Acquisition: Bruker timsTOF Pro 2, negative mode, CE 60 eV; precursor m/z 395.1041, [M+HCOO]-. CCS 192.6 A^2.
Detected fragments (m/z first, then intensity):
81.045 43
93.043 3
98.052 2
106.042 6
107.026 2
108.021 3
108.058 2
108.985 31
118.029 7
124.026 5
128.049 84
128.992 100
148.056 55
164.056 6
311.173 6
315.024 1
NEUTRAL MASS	350.1058
PRECURSOR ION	C16H17ClFN6O3-
FRAGMENTS	164.056 C6H6N5O-; 148.056 C9H7FN-; 128.992 C6H3ClF-; 128.049 C9H6N-; 124.026 C3H2N5O-; 108.985 C6H2Cl-; 106.042 C5H4N3-; 81.045 C4H5N2-
FORMULA	C15H16ClFN6O
RDBE	10
GROUPS	urea, benzene ring, aryl fluoride, aryl chloride
SMILES	Clc1ccc(C2CC2NC(=O)NCc2nnnn2C2CC2)cc1F
